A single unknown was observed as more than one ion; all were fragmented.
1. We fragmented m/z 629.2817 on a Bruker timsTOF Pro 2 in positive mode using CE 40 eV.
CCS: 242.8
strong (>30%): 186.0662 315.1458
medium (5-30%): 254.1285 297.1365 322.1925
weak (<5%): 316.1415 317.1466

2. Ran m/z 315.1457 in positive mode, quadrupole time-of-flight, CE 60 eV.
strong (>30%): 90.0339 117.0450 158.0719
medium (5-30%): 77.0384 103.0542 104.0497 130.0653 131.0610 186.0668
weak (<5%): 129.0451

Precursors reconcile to 314.1372 from 629.2817 as [2M+H]+, 314.1384 from 315.1457 as [M+H]+.
FORMULA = C16H18N4O3
FRAGMENTS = from the [2M+H]+ precursor, 315.1458 C16H19N4O3+; 297.1365 C16H17N4O2+; 254.1285 C15H16N3O+; 186.0662 C10H8N3O+
NAME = 1-[4-(5-methyl-4H-1,2,4-triazol-3-yl)benzoyl]piperidine-3-carboxylic acid
SMILES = Cc1nnc(-c2ccc(C(=O)N3CCCC(C(=O)O)C3)cc2)[nH]1
